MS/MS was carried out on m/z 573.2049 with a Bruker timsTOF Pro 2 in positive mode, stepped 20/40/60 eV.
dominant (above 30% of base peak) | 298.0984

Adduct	[2M+Na]+
Formula	C11H15F2N3O3
